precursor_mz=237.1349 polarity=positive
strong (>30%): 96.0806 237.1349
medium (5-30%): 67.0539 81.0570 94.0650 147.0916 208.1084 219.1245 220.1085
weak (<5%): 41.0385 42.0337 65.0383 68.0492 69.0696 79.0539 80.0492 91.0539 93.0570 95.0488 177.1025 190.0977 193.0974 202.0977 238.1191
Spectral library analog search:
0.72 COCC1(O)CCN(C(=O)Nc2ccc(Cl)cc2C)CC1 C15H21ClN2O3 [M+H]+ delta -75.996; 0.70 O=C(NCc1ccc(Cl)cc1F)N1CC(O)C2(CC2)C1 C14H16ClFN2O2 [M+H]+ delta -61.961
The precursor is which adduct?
[M+H]+
What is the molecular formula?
C11H16N4O2
Assign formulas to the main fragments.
220.1085 C11H14N3O2+; 208.1084 C10H14N3O2+; 147.0916 C9H11N2+; 96.0806 C6H10N+; 67.0539 C5H7+
Losses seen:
H3N (ammonia) to 220.1085
Moieties:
amide, secondary amine, piperidine, pyrazole
Which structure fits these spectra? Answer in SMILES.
NC(=O)c1cc2n(n1)CC1(CCNCC1)OC2
Which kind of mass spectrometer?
Orbitrap ID-X
Energy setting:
stepped or merged NCE 20/30/60
